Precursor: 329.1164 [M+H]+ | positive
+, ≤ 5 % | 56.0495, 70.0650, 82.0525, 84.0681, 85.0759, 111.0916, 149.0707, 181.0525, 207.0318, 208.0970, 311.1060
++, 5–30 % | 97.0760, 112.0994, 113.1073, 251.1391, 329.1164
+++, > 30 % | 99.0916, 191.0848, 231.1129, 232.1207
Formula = C14H20N2O5S
Smiles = CS(=O)(=O)N1CCN(CCOc2cccc(C(=O)O)c2)CC1
Instrument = Orbitrap ID-X
Collision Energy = NCE 30%
